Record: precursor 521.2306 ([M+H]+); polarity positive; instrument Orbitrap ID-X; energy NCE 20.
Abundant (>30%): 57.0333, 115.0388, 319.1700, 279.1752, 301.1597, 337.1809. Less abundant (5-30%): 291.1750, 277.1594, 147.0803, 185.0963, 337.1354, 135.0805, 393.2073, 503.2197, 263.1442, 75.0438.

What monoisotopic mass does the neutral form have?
520.2228
Which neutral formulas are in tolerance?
C28H37ClO7 (+1.0 ppm), C17H38FN6O7PS (-2.1 ppm), C20H34FN6O7P (+4.3 ppm); 170 CHNOPSFCl formulas within 5 ppm
Deduce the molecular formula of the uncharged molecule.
C28H37ClO7
Key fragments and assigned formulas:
337.1809 C22H25O3+; 185.0963 C13H13O+; 147.0803 C10H11O+; 115.0388 C5H7O3+; 57.0333 C3H5O+
Any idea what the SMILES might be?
CCC(=O)OCC(=O)C1(OC(=O)CC)C(C)CC2C3CCC4=CC(=O)C=CC4(C)C3(Cl)C(O)CC21C
Which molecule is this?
Beclomethasone dipropionate
